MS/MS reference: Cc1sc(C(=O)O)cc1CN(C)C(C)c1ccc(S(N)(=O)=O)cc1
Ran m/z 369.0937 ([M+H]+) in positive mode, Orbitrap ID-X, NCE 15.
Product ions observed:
155.0163 100
184.0430 8
186.0586 18
215.0854 3
369.0941 8
